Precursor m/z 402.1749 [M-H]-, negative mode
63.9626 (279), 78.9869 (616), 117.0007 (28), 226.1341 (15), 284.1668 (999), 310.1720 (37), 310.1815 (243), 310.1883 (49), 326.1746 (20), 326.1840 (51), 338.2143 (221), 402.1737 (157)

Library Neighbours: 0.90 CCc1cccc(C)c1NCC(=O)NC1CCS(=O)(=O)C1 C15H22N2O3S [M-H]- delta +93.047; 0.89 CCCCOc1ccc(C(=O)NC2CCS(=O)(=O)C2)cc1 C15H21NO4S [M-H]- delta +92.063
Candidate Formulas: C22H29NO4S (+1.1 ppm), C12H30N5O8P (-2.5 ppm), C17H29F4NO3S (+4.3 ppm); 91 CHNOPSFCl formulas within 10 ppm
Formula: C22H29NO4S
Smiles: c1cc(OC)ccc1C12CC3CC(CC(C(=O)NC4CCS(=O)(=O)C4)(C3)C1)C2
Name: N-(1,1-dioxo-1lambda6-thiolan-3-yl)-3-(4-methoxyphenyl)adamantane-1-carboxamide
Instrument: Bruker timsTOF Pro 2
Collision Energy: 40 eV
Ccs: 205.0
